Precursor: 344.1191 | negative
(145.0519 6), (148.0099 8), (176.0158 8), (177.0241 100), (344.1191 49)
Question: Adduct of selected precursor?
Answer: [M-H]-
Question: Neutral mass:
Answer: 345.1259
Question: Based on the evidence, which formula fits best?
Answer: C16H19N5O2S
Question: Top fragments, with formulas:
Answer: 177.0241 C7H5N4S-; 145.0519 C7H5N4-
Question: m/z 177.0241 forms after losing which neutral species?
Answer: C9H13NO2
Question: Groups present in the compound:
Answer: lactam; thioether; pyridine
Question: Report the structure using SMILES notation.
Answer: O=C1C(Sc2n[nH]c(-c3ccccn3)n2)CCN1C1CCOCC1
Question: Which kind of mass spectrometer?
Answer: Bruker timsTOF Pro 2
Question: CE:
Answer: stepped 20/40/60 eV
Question: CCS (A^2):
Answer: 245.3
